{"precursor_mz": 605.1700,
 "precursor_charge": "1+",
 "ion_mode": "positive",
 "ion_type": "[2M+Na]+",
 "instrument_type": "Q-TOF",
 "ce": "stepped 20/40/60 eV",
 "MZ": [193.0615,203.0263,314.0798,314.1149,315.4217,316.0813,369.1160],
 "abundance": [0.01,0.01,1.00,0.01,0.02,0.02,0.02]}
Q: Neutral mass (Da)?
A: 291.0907
Q: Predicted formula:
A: C15H14FNO4
Q: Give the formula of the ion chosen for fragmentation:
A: C30H28F2N2NaO8+
